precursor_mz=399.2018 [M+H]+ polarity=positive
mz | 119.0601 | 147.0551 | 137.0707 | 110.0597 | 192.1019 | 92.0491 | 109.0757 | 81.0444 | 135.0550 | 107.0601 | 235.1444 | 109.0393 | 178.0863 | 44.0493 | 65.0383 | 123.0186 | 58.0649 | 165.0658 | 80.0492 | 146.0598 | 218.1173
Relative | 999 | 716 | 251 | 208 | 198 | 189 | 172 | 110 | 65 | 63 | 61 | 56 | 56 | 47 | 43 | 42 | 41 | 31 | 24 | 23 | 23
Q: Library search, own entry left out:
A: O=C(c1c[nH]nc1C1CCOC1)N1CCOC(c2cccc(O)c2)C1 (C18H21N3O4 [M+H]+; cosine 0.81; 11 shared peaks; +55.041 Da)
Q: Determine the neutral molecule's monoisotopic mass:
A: 398.1954
Q: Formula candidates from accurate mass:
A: C23H33Cl2F (+0.5 ppm), C9H26F4N10OS (-0.7 ppm), C21H26N4O4 (-2.2 ppm); 44 CHNOPSFCl formulas within 5 ppm
Q: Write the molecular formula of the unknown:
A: C21H26N4O4
Q: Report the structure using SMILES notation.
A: COC(=O)c1ccc(N2CCN(C(=O)c3cn[nH]c3C3CCCO3)C(C)C2)cc1
Q: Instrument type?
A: Orbitrap ID-X
Q: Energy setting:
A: NCE 60
